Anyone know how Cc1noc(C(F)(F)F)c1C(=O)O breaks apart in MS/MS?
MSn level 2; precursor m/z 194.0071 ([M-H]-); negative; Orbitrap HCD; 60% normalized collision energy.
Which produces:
[41.9981,13]
[52.0188,11] "C3H2N-"
[65.9980,87] "C3NO-"
[68.9953,100] "CF3-"
[92.9953,38]
[106.9984,3] "C3F3N-"
[108.9902,4]
